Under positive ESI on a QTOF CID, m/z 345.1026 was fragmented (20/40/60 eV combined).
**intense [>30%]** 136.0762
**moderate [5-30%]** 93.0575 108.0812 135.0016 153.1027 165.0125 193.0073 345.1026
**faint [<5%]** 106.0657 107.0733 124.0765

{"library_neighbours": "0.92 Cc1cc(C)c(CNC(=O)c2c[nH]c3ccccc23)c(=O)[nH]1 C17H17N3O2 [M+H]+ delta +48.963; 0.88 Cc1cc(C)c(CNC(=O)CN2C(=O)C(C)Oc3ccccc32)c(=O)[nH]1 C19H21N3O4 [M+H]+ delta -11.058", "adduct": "[M+H]+", "formula": "C16H16N4O3S", "precursor_ion": "C16H17N4O3S+", "fragments": "193.0073 C8H5N2O2S+, 165.0125 C7H5N2OS+, 153.1027 C8H13N2O+, 136.0762 C8H10NO+, 135.0016 C6H3N2S+, 124.0765 C7H10NO+, 108.0812 C7H10N+, 93.0575 C6H7N+", "groups": "amide; pyridine; thiophene; pyrimidine", "smiles": "O=C(Cn1cnc2sccc2c1=O)NCc1c(C)cc(C)[nH]c1=O"}
